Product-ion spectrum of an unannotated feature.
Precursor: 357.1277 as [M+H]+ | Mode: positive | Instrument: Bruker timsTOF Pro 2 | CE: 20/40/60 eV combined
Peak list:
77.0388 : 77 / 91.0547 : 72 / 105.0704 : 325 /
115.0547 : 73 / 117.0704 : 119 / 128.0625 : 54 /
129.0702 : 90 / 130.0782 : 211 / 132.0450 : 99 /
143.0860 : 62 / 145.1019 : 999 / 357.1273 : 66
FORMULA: C19H20N2O3S
SMILES: C1CCC(c2cccc(C)c2)N1S(=O)(=O)Cc1noc2ccccc12
